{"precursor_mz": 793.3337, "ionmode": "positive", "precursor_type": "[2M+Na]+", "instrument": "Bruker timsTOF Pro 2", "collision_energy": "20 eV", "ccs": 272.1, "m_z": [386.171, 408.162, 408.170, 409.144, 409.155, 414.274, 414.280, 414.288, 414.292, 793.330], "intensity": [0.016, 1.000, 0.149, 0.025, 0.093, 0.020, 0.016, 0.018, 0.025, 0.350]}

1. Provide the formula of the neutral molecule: C17H22F3N5O2
